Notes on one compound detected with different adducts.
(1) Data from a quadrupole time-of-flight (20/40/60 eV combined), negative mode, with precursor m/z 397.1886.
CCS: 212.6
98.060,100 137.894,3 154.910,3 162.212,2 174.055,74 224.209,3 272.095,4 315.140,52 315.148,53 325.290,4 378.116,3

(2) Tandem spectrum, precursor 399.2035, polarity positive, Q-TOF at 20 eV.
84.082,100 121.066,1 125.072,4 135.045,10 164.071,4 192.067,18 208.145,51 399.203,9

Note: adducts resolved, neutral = 398.1959 from 397.1886 as [M-H]-, 398.1962 from 399.2035 as [M+H]+.
{"formula": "C21H26N4O4", "fragments": "from the [M-H]- precursor, 315.148 C16H19N4O3-; 174.055 C10H8NO2-; 98.060 C5H8NO-", "smiles": "COc1cccc(C(=O)NCC(=O)N2CCCCC2c2nnc(C3CCC3)o2)c1"}
